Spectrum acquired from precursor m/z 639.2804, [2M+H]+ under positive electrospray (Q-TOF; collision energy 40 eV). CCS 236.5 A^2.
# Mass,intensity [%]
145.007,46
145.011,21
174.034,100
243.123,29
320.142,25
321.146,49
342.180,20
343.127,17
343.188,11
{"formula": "C16H21N3O2S", "fragments": "145.007 C4H5N2O2S+", "groups": "sulfonamide, benzene ring, pyrrolidine, pyrazole", "smiles": "Cn1cc(S(=O)(=O)N2CCC(c3ccccc3)C2(C)C)cn1"}
